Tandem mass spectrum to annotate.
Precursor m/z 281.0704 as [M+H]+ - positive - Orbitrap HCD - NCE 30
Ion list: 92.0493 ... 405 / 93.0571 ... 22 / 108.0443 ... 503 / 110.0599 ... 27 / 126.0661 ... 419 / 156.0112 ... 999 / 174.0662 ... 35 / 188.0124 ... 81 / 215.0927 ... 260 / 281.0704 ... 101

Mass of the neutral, [M+H]+ basis: 281.0704 - 1.0073 = 280.0631 Da
21 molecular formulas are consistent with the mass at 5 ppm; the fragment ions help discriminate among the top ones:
C11H12N4O3S +0.4 ppm, 100%
C9H6F2N8O -0.5 ppm, 91%
C11H10ClFN6 -3.0 ppm, 74%
C8H13FN4O4S -3.7 ppm, 89%
Record: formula C11H12N4O3S; mass accuracy +0.4 ppm; RDBE 8; chosen by fragment support.
How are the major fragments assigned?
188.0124 C5H6N3O3S+, loss of C6H7N
156.0112 C6H6NO2S+, loss of C5H7N3O
126.0661 C5H8N3O+, loss of C6H5NO2S
92.0493 C6H6N+, loss of C5H7N3O3S
Annotation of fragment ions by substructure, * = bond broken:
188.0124 *S(=O)(=O)Nc1cc(OC)ncn1
156.0112 *S(=O)(=O)c1ccc(N)cc1
126.0661 *Nc1cc(OC)ncn1
92.0493 *c1ccc(N)cc1
Assigned: sulfamonomethoxine / C11H12N4O3S / c1(N)ccc(S(=O)(=O)Nc2cc(OC)ncn2)cc1
